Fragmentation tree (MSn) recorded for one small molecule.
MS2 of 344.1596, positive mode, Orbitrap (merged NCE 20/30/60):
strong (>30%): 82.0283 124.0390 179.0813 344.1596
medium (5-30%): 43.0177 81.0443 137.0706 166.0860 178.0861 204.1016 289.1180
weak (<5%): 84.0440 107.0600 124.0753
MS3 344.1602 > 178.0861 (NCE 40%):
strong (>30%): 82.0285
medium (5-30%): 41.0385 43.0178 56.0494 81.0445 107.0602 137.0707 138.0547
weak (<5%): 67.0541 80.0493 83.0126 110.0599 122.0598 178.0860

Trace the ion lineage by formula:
C18H22N3O4+ -(C8H10N2O2)-> C10H12NO2+
1. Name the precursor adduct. [M+H]+
2. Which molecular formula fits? C18H21N3O4
3. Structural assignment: c1c(OC2CN(C(=O)c3c(C)noc3C)C2)cc(C)n(C2CC2)c1=O
